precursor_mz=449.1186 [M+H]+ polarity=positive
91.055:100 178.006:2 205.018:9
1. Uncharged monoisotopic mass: 448.1102
2. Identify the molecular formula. C24H18ClFN4O2
3. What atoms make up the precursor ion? C24H19ClFN4O2+
4. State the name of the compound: 1-benzyl-N-(3-carbamoyl-4-fluorophenyl)-3-(4-chlorophenyl)-1H-pyrazole-4-carboxamide
5. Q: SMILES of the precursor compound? NC(=O)c1cc(NC(=O)c2cn(Cc3ccccc3)nc2-c2ccc(Cl)cc2)ccc1F
6. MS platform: Bruker timsTOF Pro 2
7. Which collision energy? 60 eV
8. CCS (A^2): 199.1
